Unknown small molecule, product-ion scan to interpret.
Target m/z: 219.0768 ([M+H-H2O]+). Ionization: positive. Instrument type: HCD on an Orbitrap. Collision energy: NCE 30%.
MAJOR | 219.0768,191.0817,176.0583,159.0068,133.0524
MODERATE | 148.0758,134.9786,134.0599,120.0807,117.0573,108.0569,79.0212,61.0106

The [M+H-H2O]+ assignment implies a neutral mass of 219.0768 + 17.0033 = 236.0801 Da.
5 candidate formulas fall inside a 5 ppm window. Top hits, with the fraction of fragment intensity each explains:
C11H12N2O4 +1.6 ppm, 77%
C9H14F2N2OS +2.5 ppm, 11%
C8H13FN2O5 -3.2 ppm, 6%
The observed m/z 176.0583 matches C9H8N2O2+, which is contained in C11H12N2O4 and absent from C9H14F2N2OS.
C11H12N2O4 (+1.6 ppm, RDBE 7) gives the best fit to the product ions.
Consistent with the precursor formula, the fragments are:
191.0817 C10H11N2O2+, loss of carbon monoxide (CO)
176.0583 C9H8N2O2+, loss of C2H3O
148.0758 C9H10NO+, loss of C2HNO2
133.0524 C8H7NO+, loss of C3H4NO2
117.0573 C8H7N+, loss of C3H4NO3
Annotation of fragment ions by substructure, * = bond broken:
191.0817 *c1ccc(OC)c(N2CCNC2=O)c1
176.0583 *Oc1ccc(*)cc1N1CCNC1=O
Structure: COc1ccc(C(=O)O)cc1N1CCNC1=O (C11H12N2O4).
